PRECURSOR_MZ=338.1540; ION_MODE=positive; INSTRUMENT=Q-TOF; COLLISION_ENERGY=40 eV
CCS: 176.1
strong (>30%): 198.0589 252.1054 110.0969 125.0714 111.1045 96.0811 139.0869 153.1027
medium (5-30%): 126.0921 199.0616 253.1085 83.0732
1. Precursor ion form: [M+H]+
2. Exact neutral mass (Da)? 337.1460
3. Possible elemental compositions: C16H23N3O3S (+2.1 ppm), C16H23F4NS (-6.0 ppm), C18H21F2NO3 (-6.6 ppm); 48 CHNOPSFCl formulas within 10 ppm
4. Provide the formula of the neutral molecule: C16H23N3O3S
5. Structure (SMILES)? O=C1NCCN1C1CCN(CCS(=O)(=O)c2ccccc2)CC1
6. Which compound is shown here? 1-{1-[2-(benzenesulfonyl)ethyl]piperidin-4-yl}imidazolidin-2-one
